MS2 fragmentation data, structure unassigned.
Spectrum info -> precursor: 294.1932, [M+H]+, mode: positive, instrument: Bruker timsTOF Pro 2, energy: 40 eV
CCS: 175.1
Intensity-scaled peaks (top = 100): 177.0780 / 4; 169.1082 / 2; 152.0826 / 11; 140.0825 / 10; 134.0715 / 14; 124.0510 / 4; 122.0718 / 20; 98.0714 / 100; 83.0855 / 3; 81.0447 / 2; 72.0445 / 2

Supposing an [M+H]+ ion, M works out to 294.1932 - 1.0073 = 293.1859 Da.
We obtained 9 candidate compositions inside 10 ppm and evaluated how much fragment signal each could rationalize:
C11H24FN5O3 -1.3 ppm, 75%
C14H23N5O2 +2.6 ppm, 100%
C9H24ClN9 +5.5 ppm, 72%
Best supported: C14H23N5O2, mass error +2.6 ppm, RDBE 6.
Diagnostic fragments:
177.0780 C8H9N4O+, loss of C6H15NO
152.0826 C7H10N3O+, loss of C7H14N2O
140.0825 C6H10N3O+, loss of C8H14N2O
134.0715 C7H8N3+, loss of C7H16N2O2
124.0510 C5H6N3O+, loss of C9H18N2O
122.0718 C6H8N3+, loss of C8H16N2O2
98.0714 C4H8N3+, loss of C10H16N2O2
The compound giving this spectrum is 3-[(cyclohexylcarbamoyl)amino]-N-(1-methyl-1H-pyrazol-3-yl)propanamide, C14H23N5O2, SMILES Cn1ccc(NC(=O)CCNC(=O)NC2CCCCC2)n1.
